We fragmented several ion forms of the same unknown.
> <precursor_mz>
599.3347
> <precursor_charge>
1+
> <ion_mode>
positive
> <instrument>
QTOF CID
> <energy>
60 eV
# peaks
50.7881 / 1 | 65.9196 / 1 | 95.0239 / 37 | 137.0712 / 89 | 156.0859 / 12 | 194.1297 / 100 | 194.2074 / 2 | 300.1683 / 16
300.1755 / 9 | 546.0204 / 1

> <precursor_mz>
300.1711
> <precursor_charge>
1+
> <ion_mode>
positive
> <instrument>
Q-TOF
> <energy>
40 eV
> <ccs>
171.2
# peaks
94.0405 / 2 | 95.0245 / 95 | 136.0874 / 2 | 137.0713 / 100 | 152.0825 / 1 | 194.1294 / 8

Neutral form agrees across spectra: 299.1637 from 599.3347 as [2M+H]+; 299.1638 from 300.1711 as [M+H]+.
Identify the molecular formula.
C17H21N3O2
Which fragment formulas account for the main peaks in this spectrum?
from the [M+H]+ precursor, 194.1294 C10H16N3O+; 137.0713 C7H9N2O+; 95.0245 C4H3N2O+
Deduced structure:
CC1CN(C(=O)c2ccn(C(C)C)n2)Cc2ccccc2O1
Proper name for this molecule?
2-methyl-4-[1-(propan-2-yl)-1H-pyrazole-3-carbonyl]-2,3,4,5-tetrahydro-1,4-benzoxazepine
